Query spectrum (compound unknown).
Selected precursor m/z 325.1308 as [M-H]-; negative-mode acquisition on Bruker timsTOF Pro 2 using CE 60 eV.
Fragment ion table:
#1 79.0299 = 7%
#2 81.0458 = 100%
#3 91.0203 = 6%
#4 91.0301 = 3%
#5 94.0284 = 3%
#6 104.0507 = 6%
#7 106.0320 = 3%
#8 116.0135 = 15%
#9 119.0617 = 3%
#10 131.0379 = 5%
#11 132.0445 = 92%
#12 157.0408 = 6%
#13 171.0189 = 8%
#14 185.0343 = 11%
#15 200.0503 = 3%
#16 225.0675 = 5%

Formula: C17H18N4O3
Smiles: c1cc2nc(C)oc2cc1C(=O)NC1CC(O)C1n1cc(C)cn1
